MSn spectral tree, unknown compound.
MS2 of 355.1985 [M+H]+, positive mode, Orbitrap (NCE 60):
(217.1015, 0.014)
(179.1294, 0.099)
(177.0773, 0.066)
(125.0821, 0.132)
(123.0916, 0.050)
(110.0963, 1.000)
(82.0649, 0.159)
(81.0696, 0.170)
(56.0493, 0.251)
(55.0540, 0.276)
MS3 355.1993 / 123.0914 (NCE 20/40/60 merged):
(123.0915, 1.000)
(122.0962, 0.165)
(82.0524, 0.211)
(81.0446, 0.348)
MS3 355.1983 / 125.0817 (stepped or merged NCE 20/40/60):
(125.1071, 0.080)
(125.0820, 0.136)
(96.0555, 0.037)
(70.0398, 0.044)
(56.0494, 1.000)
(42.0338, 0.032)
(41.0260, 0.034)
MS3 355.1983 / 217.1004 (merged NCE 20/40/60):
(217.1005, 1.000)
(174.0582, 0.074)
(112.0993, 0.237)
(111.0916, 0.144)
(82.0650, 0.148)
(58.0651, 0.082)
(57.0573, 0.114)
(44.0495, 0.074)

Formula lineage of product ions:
C17H23N8O+, minus C10H12N6O gives C7H11N2+
C17H23N8O+, minus C12H14N4O gives C5H9N4+
Formula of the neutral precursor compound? C17H22N8O
Name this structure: 5-(1-methyl-1H-pyrazol-4-yl)-2-({1-[2-(2H-1,2,3-triazol-2-yl)ethyl]piperidin-4-yl}oxy)pyrimidine
Proposed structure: c1nc(OC2CCN(CCn3nccn3)CC2)ncc1-c1cnn(C)c1
